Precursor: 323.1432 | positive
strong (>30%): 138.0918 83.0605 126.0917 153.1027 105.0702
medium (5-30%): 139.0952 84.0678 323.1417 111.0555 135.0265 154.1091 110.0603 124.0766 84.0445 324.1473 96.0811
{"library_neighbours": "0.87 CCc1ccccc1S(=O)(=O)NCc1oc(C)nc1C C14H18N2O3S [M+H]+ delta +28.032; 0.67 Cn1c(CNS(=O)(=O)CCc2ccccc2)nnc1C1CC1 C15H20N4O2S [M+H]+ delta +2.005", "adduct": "[M+H]+", "formula": "C16H22N2O3S", "smiles": "CCc1ccccc1S(=O)(=O)NCc1oc(C(C)C)nc1C", "instrument": "Bruker timsTOF Pro 2", "collision_energy": "40 eV", "ccs": "176.5"}
